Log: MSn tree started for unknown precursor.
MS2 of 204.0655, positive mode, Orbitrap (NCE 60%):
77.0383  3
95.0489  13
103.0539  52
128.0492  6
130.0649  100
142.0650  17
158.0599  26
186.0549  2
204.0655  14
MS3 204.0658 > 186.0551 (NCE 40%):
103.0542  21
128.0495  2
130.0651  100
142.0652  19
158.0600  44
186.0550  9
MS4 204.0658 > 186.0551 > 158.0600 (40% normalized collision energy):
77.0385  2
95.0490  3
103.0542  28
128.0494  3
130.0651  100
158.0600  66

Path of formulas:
C11H10NO3+ -(H2O)-> C11H8NO2+ -(CO)-> C10H8NO+
1. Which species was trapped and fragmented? [M+H]+
2. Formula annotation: C11H9NO3
3. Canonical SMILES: Cc1cccc2c(=O)c(C(=O)O)c[nH]c12
4. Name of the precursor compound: 4-hydroxy-8-methylquinoline-3-carboxylic acid
